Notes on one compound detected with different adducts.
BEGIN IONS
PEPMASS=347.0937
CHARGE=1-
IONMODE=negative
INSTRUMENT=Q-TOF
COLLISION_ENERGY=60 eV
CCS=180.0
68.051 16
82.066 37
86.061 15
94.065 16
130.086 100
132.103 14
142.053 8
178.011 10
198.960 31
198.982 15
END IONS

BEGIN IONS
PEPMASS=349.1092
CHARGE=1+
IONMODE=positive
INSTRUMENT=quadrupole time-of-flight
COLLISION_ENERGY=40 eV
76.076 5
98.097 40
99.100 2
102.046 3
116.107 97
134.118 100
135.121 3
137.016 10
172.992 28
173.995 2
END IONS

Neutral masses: 348.1010 from 347.0937 as [M-H]-, 348.1019 from 349.1092 as [M+H]+.
{"formula": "C15H22Cl2N2O3", "fragments": "from the [M+H]+ precursor, 172.992 C8H7Cl2+, 137.016 C8H6Cl+, 134.118 C6H16NO2+, 116.107 C6H14NO+, 98.097 C6H12N+", "name": "1-[(1R)-1-(2,5-dichlorophenyl)ethyl]-3-(1-hydroxypropan-2-yl)-3-(2-hydroxypropyl)urea", "smiles": "CC(O)CN(C(=O)NC(C)c1cc(Cl)ccc1Cl)C(C)CO"}
